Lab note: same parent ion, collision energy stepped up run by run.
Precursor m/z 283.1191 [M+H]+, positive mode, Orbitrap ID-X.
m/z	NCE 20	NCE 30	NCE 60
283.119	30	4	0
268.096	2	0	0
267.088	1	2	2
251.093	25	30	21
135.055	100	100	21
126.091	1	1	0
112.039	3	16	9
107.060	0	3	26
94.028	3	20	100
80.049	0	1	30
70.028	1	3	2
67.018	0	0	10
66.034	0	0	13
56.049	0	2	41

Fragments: 251.093 C14H11N4O+; 135.055 C7H7N2O+; 107.060 C6H7N2+
Formula: C15H14N4O2
Smiles: COc1ccccc1-c1noc(-c2cnc(C)nc2C)n1
